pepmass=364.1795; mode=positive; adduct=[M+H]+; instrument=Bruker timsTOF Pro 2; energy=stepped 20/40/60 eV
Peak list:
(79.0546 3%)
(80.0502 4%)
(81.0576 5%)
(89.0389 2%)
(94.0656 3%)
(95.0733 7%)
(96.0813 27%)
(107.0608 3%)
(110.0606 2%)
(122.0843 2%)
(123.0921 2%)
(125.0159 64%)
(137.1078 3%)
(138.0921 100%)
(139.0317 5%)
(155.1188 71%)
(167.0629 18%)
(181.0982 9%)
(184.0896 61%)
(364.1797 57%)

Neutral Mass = 363.1714
Precursor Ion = C19H27ClN3O2+
Fragments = 155.1188 C8H15N2O+; 138.0921 C8H12NO+; 125.0159 C7H6Cl+
Diagnostic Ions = 125.0159 = chlorobenzyl
Formula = C19H26ClN3O2
Rdbe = 8
Groups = urea; benzene ring; aryl chloride
Smiles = Cc1noc(C)c1CC(C)NC(=O)NCC(C)(C)c1cccc(Cl)c1
